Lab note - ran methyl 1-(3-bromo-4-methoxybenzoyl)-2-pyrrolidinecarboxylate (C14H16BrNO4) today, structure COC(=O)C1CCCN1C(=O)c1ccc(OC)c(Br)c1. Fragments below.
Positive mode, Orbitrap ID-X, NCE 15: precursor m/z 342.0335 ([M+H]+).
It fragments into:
212.954=1000 [C8H6BrO2+], 342.032=178 [C14H17BrNO4+], 282.012=129 [C12H13BrNO2+], 310.007=51 [C13H13BrNO3+]
